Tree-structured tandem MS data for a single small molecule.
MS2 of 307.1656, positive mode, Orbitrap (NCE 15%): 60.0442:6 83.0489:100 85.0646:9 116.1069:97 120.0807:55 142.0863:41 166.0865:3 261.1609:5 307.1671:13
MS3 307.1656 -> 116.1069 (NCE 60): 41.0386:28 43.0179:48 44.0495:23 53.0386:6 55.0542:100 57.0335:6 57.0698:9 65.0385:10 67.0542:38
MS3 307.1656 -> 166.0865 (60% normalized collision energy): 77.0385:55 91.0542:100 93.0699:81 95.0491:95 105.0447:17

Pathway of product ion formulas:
C16H23N2O4+ -(C10H9NO3)-> C6H14NO+
C16H23N2O4+ -(C7H11NO2)-> C9H12NO2+
Ion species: [M+H]+
What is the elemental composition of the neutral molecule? C16H22N2O4
Which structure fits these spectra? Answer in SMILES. Cc1cccc(C(NC(=O)N(C)C2CCOCC2)C(=O)O)c1
